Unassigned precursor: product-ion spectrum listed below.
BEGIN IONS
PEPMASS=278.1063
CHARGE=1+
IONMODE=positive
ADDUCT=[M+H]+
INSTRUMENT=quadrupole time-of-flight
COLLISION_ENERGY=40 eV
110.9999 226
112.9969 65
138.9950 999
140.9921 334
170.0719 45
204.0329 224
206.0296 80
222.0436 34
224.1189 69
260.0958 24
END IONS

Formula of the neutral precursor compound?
C14H16ClN3O
What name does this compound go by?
2-chloro-N-[1-(2-methylpropyl)-1H-imidazol-2-yl]benzamide
Annotated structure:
CC(C)Cn1ccnc1NC(=O)c1ccccc1Cl
